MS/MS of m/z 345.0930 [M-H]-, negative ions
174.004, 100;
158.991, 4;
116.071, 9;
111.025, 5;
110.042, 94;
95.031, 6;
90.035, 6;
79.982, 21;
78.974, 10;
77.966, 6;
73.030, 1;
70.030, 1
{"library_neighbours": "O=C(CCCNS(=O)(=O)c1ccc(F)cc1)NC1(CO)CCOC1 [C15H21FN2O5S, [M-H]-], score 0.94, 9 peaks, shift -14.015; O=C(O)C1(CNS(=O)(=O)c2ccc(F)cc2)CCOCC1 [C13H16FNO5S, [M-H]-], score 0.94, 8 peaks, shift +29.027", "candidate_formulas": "C15H23O5PS (-0.3 ppm), C12H13F3N6O3 (+0.4 ppm), C14H19FN2O5S (+1.2 ppm), C16H21Cl2FN2O (-3.5 ppm), C10H13ClF2N10 (+6.2 ppm); 93 CHNOPSFCl formulas within 10 ppm", "formula": "C14H19FN2O5S", "groups": "carboxylic acid, amide, sulfonamide, benzene ring, aryl fluoride", "name": "3-[3-(4-fluorobenzenesulfonamido)propanamido]-2-methylbutanoic acid", "smiles": "C(C)(NC(=O)CCNS(=O)(=O)c1ccc(F)cc1)C(C)C(=O)O", "instrument": "Bruker timsTOF Pro 2", "collision_energy": "60 eV", "ccs": "171.9"}
